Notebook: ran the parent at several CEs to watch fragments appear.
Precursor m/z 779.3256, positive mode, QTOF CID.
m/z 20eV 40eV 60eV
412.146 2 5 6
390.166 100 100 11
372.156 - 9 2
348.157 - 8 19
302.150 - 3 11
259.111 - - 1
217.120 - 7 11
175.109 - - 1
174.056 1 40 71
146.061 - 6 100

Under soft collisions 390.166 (C19H24N3O6+) leads; under hard collisions 146.061 (C9H8NO+) leads.
Q: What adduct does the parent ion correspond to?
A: [2M+H]+
Q: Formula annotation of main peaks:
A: 390.166 C19H24N3O6+, 348.157 C17H22N3O5+, 302.150 C16H20N3O3+, 174.056 C10H8NO2+, 146.061 C9H8NO+
Q: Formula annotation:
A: C19H23N3O6
Q: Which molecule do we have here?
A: 2-[N-({4-[2-(1-oxo-2,3-dihydro-1H-isoindol-2-yl)acetyl]morpholin-2-yl}methyl)acetamido]acetic acid
Q: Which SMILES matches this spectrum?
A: CC(=O)N(CC(=O)O)CC1CN(C(=O)CN2Cc3ccccc3C2=O)CCO1
